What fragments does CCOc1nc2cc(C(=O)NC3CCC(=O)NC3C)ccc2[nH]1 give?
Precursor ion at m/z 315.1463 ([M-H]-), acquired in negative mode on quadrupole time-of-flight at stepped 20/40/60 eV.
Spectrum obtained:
{132.034, 11} [C7H4N2O-]  {133.041, 28} [C7H5N2O-]  {158.036, 3} [C8H4N3O-]  {202.063, 14} [C10H8N3O2-]  {215.070, 8}  {286.108, 14} [C14H14N4O3-]  {287.116, 57} [C14H15N4O3-]  {315.147, 100} [C16H19N4O3-]
Ion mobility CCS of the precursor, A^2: 185.3
